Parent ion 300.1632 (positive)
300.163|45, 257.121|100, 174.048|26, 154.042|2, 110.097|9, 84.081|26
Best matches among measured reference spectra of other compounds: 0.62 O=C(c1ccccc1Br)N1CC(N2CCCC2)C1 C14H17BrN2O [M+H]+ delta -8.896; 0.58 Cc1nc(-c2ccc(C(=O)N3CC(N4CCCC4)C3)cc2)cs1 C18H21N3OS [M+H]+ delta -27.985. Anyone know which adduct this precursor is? [M+H]+. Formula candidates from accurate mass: C13H19F2N5O (+0.5 ppm), C9H26N5O2PS (+4.8 ppm), C12H23F2NO5 (+5.0 ppm); 21 CHNOPSFCl formulas within 10 ppm. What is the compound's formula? C13H19F2N5O. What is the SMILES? CN1CC=C(CNC(=O)Nc2cnn(CC(F)F)c2)CC1. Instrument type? Bruker timsTOF Pro 2. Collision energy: 20/40/60 eV combined. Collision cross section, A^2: 172.3.
